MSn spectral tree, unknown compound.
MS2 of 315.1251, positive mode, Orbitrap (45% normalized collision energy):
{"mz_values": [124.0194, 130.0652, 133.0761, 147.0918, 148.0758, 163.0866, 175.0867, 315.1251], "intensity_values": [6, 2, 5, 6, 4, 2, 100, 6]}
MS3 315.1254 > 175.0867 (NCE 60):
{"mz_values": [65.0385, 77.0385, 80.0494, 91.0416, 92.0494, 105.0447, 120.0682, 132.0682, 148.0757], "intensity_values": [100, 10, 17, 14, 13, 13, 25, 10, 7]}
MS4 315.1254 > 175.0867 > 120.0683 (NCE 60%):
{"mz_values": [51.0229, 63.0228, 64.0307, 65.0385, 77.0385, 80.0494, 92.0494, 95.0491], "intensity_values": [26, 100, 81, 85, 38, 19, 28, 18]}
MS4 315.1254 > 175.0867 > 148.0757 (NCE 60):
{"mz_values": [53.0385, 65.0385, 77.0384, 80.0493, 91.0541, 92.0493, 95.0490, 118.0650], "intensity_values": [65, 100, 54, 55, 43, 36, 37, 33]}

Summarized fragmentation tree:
C16H16FN4O2+ -(C6H5FN2O)-> C10H11N2O+ -(C3H3O)-> C7H8N2+
C16H16FN4O2+ -(C6H5FN2O)-> C10H11N2O+ -(CHN)-> C9H10NO+
Adduct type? [M+H]+. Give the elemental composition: C16H15FN4O2. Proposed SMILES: O=C(NCc1cncc(N2CCCC2=O)c1)c1cncc(F)c1.
